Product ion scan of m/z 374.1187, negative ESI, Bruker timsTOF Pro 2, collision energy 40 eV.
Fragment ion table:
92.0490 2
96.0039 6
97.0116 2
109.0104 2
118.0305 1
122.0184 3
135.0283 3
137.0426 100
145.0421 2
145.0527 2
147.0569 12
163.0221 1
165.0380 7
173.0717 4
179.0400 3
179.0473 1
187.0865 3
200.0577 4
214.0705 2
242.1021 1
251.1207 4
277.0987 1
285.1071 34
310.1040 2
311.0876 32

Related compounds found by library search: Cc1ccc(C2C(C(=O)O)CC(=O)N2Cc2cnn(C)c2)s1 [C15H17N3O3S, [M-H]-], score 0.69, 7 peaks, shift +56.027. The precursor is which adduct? [M+HCOO]-. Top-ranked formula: C17H19N3O2S. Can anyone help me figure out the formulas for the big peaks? 311.0876 C17H15N2O2S-; 285.1071 C16H17N2OS-; 165.0380 C9H9OS-; 147.0569 C8H7N2O-; 137.0426 C8H9S-. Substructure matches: amide, urea, benzene ring, thiophene. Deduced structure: Cc1ccc(C2CC2C(=O)NCc2cccc(NC(N)=O)c2)s1.
